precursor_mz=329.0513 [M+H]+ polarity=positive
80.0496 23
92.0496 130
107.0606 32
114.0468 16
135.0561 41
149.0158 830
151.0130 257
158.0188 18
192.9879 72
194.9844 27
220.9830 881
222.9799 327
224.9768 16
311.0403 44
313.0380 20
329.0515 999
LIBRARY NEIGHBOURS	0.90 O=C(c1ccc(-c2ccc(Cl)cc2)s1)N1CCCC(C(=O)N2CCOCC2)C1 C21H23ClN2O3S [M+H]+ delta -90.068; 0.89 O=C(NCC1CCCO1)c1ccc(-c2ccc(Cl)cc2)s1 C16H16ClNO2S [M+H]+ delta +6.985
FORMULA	C17H13ClN2OS
GROUPS	amide, benzene ring, pyridine, thiophene, aryl chloride
SMILES	O=C(NCc1cccnc1)c1ccc(-c2ccc(Cl)cc2)s1
INSTRUMENT	Bruker timsTOF Pro 2
COLLISION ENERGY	stepped 20/40/60 eV
CCS	187.3
